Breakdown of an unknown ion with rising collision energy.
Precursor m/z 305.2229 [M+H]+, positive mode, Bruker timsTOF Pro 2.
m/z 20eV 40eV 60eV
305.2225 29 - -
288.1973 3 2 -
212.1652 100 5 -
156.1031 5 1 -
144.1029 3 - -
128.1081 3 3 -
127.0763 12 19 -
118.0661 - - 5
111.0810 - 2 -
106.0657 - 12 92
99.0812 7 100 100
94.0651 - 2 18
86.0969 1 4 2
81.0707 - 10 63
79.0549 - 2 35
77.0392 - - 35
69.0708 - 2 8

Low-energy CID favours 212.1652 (C12H22NO2+), whereas high-energy CID favours 99.0812 (C6H11O+).
Top-ranked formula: C18H28N2O2. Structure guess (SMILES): CC(C)C(CNC(=O)C1CCOCC1C)Nc1ccccc1.
